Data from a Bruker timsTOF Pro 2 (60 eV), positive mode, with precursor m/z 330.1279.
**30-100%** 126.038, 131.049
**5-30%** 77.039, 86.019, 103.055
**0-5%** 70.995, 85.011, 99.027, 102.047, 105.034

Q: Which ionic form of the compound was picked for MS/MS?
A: [M+H]+
Q: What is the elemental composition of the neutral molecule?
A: C17H19N3O2S
Q: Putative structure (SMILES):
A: Cc1nc(CNC(=O)N(C)Cc2cc3ccccc3o2)sc1C
